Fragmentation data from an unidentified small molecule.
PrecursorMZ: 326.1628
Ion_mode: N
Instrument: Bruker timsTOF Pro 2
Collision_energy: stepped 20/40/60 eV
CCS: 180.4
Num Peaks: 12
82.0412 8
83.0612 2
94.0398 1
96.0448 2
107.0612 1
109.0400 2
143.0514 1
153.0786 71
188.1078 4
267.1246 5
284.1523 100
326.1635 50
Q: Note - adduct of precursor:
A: [M-H]-
Q: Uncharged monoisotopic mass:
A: 327.1695
Q: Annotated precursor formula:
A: C17H20N5O2-
Q: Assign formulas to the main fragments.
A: 284.1523 C15H18N5O-, 153.0786 C6H9N4O-, 82.0412 C3H4N3-
Q: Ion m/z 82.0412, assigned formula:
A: C3H4N3-
Q: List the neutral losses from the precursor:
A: C2H2O (ketene) to 284.1523
Q: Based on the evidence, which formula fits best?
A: C17H21N5O2
Q: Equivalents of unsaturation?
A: 10
Q: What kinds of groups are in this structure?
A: amide; benzene ring
Q: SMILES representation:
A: CC(=O)N1CCc2ccccc2C1CC(=O)NCc1cnnn1C
